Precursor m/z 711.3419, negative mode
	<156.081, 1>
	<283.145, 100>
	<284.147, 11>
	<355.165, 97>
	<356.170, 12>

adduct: [2M-H]-
formula: C20H24N2O4
precursor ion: C40H47N4O8-
fragments: 355.165 C20H23N2O4-; 283.145 C17H19N2O2-
smiles: Cc1ccc2nc(C)c(C(=O)N(CCC(=O)O)C3CCOCC3)cc2c1
name: 3-[1-(2,6-dimethylquinolin-3-yl)-N-(oxan-4-yl)formamido]propanoic acid
instrument: Bruker timsTOF Pro 2
collision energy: 40 eV
ccs: 260.8
